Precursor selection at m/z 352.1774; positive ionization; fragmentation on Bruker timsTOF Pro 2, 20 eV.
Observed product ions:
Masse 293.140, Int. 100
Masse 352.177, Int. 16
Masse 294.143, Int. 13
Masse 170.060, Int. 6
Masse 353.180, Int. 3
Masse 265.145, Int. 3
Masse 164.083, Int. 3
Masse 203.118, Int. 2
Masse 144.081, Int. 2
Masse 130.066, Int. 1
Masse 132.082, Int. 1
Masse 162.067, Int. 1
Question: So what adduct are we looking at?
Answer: [M+H]+
Question: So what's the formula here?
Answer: C19H21N5O2
Question: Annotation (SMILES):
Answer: CNC(=O)C1Cc2ccccc2CN1Cc1cc(-c2cnn(C)c2)no1
